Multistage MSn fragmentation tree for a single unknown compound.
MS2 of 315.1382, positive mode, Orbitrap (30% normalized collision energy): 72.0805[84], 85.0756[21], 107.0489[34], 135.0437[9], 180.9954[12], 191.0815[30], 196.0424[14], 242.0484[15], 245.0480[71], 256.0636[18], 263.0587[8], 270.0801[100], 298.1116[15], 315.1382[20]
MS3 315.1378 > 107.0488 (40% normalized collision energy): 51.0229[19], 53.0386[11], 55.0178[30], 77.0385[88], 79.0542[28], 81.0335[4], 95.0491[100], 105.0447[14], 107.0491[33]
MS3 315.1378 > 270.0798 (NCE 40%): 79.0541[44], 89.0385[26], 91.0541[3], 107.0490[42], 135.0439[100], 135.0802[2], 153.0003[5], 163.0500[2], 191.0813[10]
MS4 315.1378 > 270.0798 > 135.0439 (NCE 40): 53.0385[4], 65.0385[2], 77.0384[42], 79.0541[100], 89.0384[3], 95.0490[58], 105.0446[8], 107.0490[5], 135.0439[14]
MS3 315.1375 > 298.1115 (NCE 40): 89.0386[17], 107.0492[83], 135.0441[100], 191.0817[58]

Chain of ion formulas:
C14H23N2O4S+ -(C7H16N2O3S)-> C7H7O+
C14H23N2O4S+ -(C2H7N)-> C12H16NO4S+ -(C4H9NO2S)-> C8H7O2+
C14H23N2O4S+ -(H3N)-> C14H20NO4S+
Adduct: [M+H]+
Formula: C14H22N2O4S
Name: ethyl 2-{3-[(4-aminobutan-2-yl)sulfamoyl]phenyl}acetate
Smiles: CCOC(=O)Cc1cccc(S(=O)(=O)NC(C)CCN)c1
